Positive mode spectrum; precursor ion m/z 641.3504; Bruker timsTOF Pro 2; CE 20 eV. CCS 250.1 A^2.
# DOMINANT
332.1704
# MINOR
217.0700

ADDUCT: [2M+Na]+
FORMULA: C14H23N5O3
PRECURSOR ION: C28H46N10NaO6+
FRAGMENTS: 332.1704 C14H23N5NaO3+
SMILES: n1cnc(N(C)C)c(NC(=O)N2CC(C)OC(C)C2)c1OC
